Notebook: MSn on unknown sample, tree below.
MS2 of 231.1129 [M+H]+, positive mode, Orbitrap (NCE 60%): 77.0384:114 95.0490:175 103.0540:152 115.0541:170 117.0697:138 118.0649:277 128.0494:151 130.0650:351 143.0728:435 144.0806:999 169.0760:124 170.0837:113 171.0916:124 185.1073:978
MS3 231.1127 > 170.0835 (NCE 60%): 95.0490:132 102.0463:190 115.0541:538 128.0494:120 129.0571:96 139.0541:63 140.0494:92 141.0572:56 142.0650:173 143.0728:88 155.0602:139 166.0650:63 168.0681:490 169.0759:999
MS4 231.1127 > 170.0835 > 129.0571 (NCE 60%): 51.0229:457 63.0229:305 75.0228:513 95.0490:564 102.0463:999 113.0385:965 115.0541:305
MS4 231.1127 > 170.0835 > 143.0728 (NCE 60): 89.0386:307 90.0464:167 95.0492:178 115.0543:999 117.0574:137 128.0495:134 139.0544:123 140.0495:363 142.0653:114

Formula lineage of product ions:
C13H15N2O2+ -(C2H5O2)-> C11H10N2+ -(C2H3N)-> C9H7N+
C13H15N2O2+ -(C2H5O2)-> C11H10N2+ -(CHN)-> C10H9N+
1. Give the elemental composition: C13H14N2O2
2. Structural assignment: Cc1nn(-c2ccccc2)c(C)c1CC(=O)O
